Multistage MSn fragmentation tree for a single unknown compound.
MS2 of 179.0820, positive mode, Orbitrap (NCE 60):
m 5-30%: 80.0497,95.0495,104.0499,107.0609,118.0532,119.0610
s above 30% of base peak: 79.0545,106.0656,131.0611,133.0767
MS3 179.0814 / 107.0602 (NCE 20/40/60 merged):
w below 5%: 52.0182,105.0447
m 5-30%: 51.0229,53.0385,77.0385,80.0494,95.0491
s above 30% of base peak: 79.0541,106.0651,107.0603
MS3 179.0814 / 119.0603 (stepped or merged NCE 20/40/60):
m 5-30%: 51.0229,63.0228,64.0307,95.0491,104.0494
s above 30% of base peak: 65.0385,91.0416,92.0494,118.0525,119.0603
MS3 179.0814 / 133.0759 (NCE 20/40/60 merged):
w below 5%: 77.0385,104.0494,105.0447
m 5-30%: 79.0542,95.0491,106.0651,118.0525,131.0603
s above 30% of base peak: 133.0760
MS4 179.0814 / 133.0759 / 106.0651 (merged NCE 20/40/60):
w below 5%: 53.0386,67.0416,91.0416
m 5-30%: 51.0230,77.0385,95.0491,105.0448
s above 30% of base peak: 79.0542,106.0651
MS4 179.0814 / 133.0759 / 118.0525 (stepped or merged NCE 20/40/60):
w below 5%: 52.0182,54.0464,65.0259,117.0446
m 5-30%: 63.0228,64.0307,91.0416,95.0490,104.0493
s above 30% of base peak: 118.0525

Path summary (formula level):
C9H11N2O2+, minus C3H4O2 gives C6H7N2+
C9H11N2O2+, minus C2H4O2 gives C7H7N2+
C9H11N2O2+, minus CH2O2 gives C8H9N2+, minus CHN gives C7H8N+
C9H11N2O2+, minus CH2O2 gives C8H9N2+, minus CH3 gives C7H6N2+
1. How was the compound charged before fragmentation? [M+H]+
2. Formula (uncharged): C9H10N2O2
3. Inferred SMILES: O=C(O)C1CCc2ncncc2C1
